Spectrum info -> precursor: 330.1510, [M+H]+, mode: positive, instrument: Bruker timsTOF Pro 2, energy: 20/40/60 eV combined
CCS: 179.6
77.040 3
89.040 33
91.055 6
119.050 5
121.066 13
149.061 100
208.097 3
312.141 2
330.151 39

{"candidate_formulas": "C16H21F2NO4 (-0.4 ppm), C11H27N3O4S2 (-1.7 ppm), C11H22ClF2N5O2 (+2.2 ppm), C19H20FNO3 (+3.0 ppm), C16H24FNO3S (-7.2 ppm); 43 CHNOPSFCl formulas within 10 ppm", "formula": "C19H20FNO3", "name": "5-(4-fluorophenyl)-1-[3-(methoxymethyl)benzoyl]pyrrolidin-3-ol", "smiles": "COCc1cccc(C(=O)N2CC(O)CC2c2ccc(F)cc2)c1"}
